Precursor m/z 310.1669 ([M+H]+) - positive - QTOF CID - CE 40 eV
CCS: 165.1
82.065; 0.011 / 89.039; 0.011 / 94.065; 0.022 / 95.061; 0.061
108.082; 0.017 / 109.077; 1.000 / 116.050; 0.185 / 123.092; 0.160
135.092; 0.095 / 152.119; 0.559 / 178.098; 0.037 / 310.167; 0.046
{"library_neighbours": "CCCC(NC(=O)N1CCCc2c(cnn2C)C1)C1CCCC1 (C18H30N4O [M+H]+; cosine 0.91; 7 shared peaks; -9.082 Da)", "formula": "C17H19N5O", "fragments": "178.098 C9H12N3O+, 152.119 C8H14N3+, 135.092 C8H11N2+, 123.092 C7H11N2+, 116.050 C8H6N+, 109.077 C6H9N2+, 95.061 C5H7N2+", "smiles": "Cn1ncc2c1CCCN(C(=O)NCc1ccc(C#N)cc1)C2", "name": "N-[(4-cyanophenyl)methyl]-1-methyl-1H,4H,5H,6H,7H,8H-pyrazolo[4,3-c]azepine-5-carboxamide"}
